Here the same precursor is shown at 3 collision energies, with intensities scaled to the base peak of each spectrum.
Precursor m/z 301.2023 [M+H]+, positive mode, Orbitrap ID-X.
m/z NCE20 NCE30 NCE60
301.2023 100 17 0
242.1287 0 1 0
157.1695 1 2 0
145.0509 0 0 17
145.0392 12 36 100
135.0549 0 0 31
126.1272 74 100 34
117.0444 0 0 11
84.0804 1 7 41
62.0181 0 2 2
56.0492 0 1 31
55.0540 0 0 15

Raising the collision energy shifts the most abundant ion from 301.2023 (C17H25N4O+) to 145.0392 (C8H5N2O+).
1. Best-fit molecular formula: C17H24N4O
2. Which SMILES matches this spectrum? CC(C)N1CCC(N(C)C(=O)c2cnc3[nH]ccc3c2)CC1
